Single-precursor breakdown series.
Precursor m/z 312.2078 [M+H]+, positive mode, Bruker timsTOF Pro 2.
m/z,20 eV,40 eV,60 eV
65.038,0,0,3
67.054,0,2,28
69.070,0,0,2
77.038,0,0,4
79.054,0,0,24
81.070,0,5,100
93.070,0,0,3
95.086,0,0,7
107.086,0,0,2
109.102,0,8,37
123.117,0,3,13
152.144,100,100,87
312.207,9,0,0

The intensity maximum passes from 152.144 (C10H18N+) at low energy to 81.070 (C6H9+) at high energy.
Q: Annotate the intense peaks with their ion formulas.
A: 152.144 C10H18N+; 123.117 C9H15+; 109.102 C8H13+; 81.070 C6H9+; 79.054 C6H7+; 67.054 C5H7+
Q: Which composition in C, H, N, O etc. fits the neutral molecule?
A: C19H25N3O
Q: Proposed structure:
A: CC1CC2CCCCC2N1Cc1nnc(Cc2ccccc2)o1
